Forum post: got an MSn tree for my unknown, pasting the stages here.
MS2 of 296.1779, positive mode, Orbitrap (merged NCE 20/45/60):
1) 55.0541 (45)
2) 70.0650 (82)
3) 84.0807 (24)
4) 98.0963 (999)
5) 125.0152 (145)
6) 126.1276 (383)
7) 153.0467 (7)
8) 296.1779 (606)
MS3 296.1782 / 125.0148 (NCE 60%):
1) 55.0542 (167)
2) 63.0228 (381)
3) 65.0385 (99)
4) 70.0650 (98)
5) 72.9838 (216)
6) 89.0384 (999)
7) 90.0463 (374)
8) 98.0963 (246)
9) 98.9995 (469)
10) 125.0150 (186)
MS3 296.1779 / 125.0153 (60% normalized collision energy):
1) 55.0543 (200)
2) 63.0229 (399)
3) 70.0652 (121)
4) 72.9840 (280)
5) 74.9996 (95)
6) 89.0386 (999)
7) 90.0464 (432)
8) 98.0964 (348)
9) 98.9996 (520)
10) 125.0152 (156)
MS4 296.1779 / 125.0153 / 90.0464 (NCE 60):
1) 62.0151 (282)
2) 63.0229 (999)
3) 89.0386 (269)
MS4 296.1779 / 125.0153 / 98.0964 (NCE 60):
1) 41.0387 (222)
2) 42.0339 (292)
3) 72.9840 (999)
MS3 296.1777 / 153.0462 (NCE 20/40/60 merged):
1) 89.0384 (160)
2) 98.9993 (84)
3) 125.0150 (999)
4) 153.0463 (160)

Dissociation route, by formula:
C17H27ClNO+, minus C10H21NO gives C7H6Cl+, minus Cl gives C7H6+
C17H27ClNO+, minus C8H17NO gives C9H10Cl+
Adduct: [M+H]+
Formula: C17H26ClNO
Name: Pitolisant
Smiles: O(CCCc1ccc(Cl)cc1)CCCN1CCCCC1
